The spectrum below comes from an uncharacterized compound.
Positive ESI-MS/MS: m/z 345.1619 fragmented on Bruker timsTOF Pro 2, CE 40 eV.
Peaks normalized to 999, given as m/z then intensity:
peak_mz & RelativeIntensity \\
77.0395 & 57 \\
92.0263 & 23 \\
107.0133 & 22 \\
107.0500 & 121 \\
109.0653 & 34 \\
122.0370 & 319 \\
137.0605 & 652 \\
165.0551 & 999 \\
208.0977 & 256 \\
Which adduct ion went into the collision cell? [M+H]+. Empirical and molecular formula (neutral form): C19H21FN2O3. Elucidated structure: COc1cc(OC)cc(C(=O)N2CCNCC2c2cccc(F)c2)c1.
